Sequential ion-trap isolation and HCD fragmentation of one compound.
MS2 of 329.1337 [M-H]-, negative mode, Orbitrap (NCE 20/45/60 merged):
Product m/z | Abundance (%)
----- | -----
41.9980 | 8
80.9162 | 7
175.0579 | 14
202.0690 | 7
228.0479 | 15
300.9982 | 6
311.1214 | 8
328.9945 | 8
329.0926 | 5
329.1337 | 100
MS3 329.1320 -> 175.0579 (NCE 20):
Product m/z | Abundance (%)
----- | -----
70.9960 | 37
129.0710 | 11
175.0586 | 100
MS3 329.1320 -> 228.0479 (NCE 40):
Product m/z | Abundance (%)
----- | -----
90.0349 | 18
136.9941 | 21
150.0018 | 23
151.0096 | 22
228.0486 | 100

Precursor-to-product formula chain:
C18H21N2O2S- -(C5H11NO)-> C13H10NOS-
Q: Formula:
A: C18H22N2O2S
Q: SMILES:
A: Cc1c(Cc2ccccc2)sc(NC(=O)C(C)(C)C)c1C(N)=O
Q: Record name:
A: 5-benzyl-2-[(2,2-dimethylpropanoyl)amino]-4-methyl-3-thiophenecarboxamide
